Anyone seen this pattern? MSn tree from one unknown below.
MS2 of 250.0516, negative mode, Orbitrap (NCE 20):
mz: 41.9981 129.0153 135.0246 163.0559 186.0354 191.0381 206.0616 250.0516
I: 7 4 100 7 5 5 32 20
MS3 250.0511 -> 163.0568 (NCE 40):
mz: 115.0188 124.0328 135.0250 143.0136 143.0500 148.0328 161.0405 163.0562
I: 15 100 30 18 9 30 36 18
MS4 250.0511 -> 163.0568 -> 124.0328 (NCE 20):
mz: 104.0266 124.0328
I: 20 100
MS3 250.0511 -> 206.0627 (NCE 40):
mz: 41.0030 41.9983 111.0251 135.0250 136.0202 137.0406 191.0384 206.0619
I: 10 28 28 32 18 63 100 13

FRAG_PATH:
C12H9FNO4- -(CO2)-> C11H9FNO2-
Ionization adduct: [M-H]-
MolecularFormula: C12H10FNO4
Write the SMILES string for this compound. OC(=O)C(C)NC(=O)c1cc2cc(F)ccc2o1
